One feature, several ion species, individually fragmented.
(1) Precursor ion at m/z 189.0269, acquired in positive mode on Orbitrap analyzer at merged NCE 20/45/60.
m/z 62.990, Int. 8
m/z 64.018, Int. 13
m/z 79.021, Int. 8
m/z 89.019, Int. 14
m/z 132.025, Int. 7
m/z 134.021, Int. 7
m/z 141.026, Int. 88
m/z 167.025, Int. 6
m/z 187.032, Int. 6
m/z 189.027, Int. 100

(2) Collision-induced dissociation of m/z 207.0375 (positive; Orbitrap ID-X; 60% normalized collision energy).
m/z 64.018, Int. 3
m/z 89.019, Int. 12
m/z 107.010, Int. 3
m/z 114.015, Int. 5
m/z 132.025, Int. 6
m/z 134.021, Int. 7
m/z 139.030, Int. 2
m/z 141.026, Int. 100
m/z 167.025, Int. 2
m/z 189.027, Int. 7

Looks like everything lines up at 206.0302 from 189.0269 as [M+H-H2O]+; 206.0302 from 207.0375 as [M+H]+ neutral.
Based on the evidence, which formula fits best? C7H5F3N2O2
Note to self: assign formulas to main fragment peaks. from the [M+H]+ precursor, 189.027 C7H4F3N2O+; 141.026 C6H3F2N2+
Annotated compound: 2-AMINO-4-(TRIFLUOROMETHYL)NICOTINIC ACID
Inferred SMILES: Nc1nccc(C(F)(F)F)c1C(=O)O
